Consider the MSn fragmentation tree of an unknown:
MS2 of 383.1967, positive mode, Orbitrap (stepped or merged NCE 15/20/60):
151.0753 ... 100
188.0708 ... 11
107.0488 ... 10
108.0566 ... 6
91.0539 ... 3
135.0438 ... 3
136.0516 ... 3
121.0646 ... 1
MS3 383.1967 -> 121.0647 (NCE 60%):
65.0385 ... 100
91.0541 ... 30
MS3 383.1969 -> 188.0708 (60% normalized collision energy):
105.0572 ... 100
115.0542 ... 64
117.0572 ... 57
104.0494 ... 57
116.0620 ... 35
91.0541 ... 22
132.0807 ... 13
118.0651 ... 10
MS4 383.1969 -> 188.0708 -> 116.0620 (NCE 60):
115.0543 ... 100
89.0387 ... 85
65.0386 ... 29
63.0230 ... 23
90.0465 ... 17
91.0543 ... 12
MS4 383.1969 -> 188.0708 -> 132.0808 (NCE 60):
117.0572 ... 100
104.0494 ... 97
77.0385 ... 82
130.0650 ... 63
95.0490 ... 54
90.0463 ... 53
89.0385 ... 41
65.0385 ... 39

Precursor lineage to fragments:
C22H27N2O4+ -(C14H18N2O3)-> C8H9O+
C22H27N2O4+ -(C11H17NO2)-> C11H10NO2+ -(C2H2NO2)-> C9H8+
C22H27N2O4+ -(C11H17NO2)-> C11H10NO2+ -(C2O2)-> C9H10N+
Adduct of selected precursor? [M+H]+. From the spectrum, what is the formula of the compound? C22H26N2O4. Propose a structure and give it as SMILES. CCN(Cc1ccc(OC)c(OC)c1)C(=O)c1ccc2c(c1)CCCC(=O)N2.
